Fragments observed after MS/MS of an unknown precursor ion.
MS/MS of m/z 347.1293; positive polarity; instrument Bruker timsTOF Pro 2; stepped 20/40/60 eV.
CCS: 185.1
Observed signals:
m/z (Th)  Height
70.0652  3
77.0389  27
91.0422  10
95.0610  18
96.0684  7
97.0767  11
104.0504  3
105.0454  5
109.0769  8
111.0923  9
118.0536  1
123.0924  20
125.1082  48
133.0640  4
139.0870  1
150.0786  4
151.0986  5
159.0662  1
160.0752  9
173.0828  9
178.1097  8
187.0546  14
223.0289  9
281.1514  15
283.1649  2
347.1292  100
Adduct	[M+H]+
Formula	C15H18N6O2S
Smiles	CCn1nc(C)c(S(=O)(=O)Nc2ncn(-c3ccccc3)n2)c1C
